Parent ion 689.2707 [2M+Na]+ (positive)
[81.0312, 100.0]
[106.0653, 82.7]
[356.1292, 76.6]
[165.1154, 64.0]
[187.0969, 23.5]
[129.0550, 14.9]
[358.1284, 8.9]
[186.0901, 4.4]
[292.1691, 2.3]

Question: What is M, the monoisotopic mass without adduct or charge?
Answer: 333.1399
Question: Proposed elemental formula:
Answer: C18H23NO3S
Question: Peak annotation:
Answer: 356.1292 C18H23NNaO3S+; 186.0901 C10H13NNaO+; 165.1154 C10H15NO+; 106.0653 C7H8N+; 81.0312 C3H6NaO+
Question: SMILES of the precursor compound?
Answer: CCC(O)CN(c1ccccc1)S(=O)(=O)c1cc(C)ccc1C
Question: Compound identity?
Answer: N-(2-hydroxybutyl)-2,5-dimethyl-N-phenylbenzene-1-sulfonamide
Question: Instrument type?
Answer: Bruker timsTOF Pro 2
Question: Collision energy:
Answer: 60 eV
Question: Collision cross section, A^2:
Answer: 262.4
